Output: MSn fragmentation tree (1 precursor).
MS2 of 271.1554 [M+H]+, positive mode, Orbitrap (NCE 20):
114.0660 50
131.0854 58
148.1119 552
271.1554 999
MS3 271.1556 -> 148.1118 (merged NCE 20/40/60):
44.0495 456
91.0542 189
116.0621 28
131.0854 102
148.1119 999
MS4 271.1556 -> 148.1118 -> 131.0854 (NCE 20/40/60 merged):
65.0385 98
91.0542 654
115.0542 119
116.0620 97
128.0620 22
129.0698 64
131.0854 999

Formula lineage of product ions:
C15H19N4O+ -(C5H5N3O)-> C10H14N+ -(H3N)-> C10H11+
- Molecular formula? C15H18N4O
- Annotated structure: Cc1nc(CC(=O)N2Cc3ccccc3CC2C)n[nH]1
